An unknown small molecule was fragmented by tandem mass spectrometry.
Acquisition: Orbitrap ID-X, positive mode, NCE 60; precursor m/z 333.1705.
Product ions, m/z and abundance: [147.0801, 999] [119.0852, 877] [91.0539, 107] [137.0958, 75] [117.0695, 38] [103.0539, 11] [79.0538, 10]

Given [M+H]+, one obtains M = 333.1705 - 1.0073 = 332.1632 Da.
Searched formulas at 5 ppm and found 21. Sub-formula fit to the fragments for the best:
C10H18F2N10O -0.3 ppm, 100%
C12H24N6O3S +0.5 ppm, 100%
C20H20N4O -1.5 ppm, 100%
C19H24O5 +2.6 ppm, 100%
Spectrum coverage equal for C20H20N4O and C19H24O5. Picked C20H20N4O, -1.5 ppm, RDBE 13.
My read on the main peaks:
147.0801 C10H11O+, loss of C10H10N4
119.0852 C9H11+, loss of C11H10N4O
117.0695 C9H9+, loss of C11H12N4O
Answer: C20H20N4O, Cc1cc(C)c(C(=O)NCc2nccnc2-c2cccnc2)c(C)c1
